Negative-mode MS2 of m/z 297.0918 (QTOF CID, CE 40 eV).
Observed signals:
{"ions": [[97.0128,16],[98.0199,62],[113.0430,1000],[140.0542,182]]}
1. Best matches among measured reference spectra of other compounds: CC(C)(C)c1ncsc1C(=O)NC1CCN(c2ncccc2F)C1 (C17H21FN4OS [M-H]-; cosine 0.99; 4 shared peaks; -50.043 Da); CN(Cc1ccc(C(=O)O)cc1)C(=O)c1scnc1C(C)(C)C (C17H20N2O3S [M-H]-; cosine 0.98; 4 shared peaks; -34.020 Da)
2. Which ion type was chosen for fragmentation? [M-H]-
3. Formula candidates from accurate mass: C13H18N2O4S (+1.2 ppm), C12H16FN4O2P (-1.4 ppm), C9H20ClN4O3P (+9.8 ppm); 45 CHNOPSFCl formulas within 10 ppm
4. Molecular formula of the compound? C13H18N2O4S
5. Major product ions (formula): 140.0542 C7H10NS-
6. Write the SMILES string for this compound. CC(C)(C)c1ncsc1C(=O)N1CCOC(C(=O)O)C1
